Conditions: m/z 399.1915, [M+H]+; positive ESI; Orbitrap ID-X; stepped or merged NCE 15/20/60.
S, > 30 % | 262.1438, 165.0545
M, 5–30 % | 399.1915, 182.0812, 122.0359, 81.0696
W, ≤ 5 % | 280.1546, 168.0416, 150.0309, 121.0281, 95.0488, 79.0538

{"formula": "C22H26N2O5", "groups": "amide, methoxy, carbamate, benzene ring", "smiles": "N(C(=O)c1cccc(OC)c1OC)C1CCCC(OC(=O)Nc2ccccc2)C1"}
